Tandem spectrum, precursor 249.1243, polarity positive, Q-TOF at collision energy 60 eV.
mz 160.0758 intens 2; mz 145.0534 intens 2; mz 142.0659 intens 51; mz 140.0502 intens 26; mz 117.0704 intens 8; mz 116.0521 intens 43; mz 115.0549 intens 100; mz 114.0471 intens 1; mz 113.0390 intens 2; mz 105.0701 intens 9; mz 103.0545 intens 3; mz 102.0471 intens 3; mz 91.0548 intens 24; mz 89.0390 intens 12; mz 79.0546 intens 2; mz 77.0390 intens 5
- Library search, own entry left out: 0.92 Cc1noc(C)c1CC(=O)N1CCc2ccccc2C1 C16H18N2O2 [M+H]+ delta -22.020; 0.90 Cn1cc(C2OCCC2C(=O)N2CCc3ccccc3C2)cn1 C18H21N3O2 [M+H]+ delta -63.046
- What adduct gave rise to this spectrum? [M+H]+
- Predicted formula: C13H16N2O3
- What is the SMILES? O=C(O)CCNC(=O)N1CCc2ccccc2C1
